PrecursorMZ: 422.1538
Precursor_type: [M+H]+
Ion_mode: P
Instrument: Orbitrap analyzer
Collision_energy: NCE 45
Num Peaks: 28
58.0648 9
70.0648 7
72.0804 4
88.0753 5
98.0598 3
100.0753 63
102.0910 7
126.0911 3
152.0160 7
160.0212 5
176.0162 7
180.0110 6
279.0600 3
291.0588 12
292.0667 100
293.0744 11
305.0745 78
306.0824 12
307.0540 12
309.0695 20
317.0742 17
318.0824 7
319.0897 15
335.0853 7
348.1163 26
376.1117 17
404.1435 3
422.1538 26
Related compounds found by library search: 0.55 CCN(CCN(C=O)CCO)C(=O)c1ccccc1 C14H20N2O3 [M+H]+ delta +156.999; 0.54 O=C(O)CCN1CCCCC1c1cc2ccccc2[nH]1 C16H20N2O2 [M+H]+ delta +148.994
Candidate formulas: C10H22F3N9O4S (-0.6 ppm), C23H23N3O3S (+1.2 ppm), C17H24N7O2PS (+3.7 ppm), C15H28ClN7OS2 (-4.8 ppm), C16H20FN9O2S (+4.9 ppm); 87 CHNOPSFCl formulas within 5 ppm
Formula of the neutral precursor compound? C23H23N3O3S
Which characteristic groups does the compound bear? tertiary amine; benzene ring; pyridine; morpholine; thiophene
Best-matching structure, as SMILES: ON=c1cc(-c2cc3sccc3cn2)oc2ccc(CCCN3CCOCC3)cc12
Molecule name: Foliglurax
